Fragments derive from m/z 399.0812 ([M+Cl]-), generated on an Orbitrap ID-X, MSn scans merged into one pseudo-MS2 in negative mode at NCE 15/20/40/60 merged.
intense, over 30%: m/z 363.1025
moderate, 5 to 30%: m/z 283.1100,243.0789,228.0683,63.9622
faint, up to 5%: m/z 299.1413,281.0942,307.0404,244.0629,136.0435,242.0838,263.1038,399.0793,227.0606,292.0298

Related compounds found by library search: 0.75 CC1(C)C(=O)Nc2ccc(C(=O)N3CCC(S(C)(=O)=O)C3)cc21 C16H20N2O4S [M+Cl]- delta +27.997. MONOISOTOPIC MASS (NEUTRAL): 364.1118. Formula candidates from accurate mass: C13H20N2O10 (0.0 ppm), C15H17FN6O2S (+0.1 ppm), C10H17F5N6OS (+3.6 ppm); 62 CHNOPSFCl formulas within 5 ppm. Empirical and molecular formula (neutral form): C15H17FN6O2S. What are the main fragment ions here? 228.0683 C11H7FN5-, 136.0435 C4H10NO2S-, 63.9622 O2S-. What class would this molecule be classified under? Organoheterocyclic compounds > Pyridines and derivatives > Bipyridines and oligopyridines. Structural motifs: sulfonamide; pyridine; aryl fluoride. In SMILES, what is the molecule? CC(C)(C)NS(=O)(=O)c1cncc(-c2cc(F)c3nc(N)nn3c2)c1.
